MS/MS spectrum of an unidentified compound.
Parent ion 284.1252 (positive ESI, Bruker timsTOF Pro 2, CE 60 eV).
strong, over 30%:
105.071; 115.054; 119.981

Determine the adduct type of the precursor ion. [M+Na]+
Which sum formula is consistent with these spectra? C15H19NO3
What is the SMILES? O=C(O)CN(C(=O)Cc1ccc(C)cc1)C1CCC1
